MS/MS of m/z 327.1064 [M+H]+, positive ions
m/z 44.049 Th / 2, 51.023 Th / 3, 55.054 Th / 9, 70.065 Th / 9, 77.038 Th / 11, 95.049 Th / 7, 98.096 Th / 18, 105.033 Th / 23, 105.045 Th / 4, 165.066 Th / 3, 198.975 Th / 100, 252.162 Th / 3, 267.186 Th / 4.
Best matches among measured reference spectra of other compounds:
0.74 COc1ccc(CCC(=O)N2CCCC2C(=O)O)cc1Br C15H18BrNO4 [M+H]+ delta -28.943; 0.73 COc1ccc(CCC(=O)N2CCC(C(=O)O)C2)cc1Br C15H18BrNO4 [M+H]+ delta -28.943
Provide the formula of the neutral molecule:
C15H23BrN2O
Parent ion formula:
C15H24BrN2O+
Determine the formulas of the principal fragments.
198.975 C8H8BrO+, 105.033 C7H5O+, 98.096 C6H12N+, 77.038 C6H5+, 70.065 C4H8N+, 55.054 C4H7+
Diagnostic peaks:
77.038 = phenyl
Which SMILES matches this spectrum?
COc1ccc(CN(C)C2CCN(C)CC2)cc1Br
What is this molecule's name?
N-(3-bromo-4-methoxybenzyl)-N,1-dimethyl-4-piperidinamine
Which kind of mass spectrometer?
Orbitrap ID-X
Collision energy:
NCE 60
